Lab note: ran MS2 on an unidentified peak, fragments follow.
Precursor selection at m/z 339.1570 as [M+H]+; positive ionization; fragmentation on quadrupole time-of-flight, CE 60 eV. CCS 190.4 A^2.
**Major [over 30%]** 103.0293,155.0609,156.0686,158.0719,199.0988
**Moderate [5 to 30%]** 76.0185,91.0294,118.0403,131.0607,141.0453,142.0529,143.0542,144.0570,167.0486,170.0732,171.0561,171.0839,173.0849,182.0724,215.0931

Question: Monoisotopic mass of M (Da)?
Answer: 338.1491
Question: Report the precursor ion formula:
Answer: C17H19N6O2+
Question: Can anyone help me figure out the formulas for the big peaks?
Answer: 215.0931 C11H11N4O+, 199.0988 C11H11N4+, 170.0732 C10H8N3+, 158.0719 C9H8N3+, 156.0686 C10H8N2+, 155.0609 C10H7N2+, 142.0529 C9H6N2+, 76.0185 C5H2N+
Question: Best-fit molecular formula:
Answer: C17H18N6O2
Question: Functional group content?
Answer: amide, pyridine, pyrazole
Question: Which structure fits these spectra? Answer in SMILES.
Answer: Cc1cc(C)n(-c2ccc(-c3noc(CNC(=O)C4CC4)n3)cn2)n1
Question: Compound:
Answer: N-({3-[6-(3,5-dimethyl-1H-pyrazol-1-yl)pyridin-3-yl]-1,2,4-oxadiazol-5-yl}methyl)cyclopropanecarboxamide
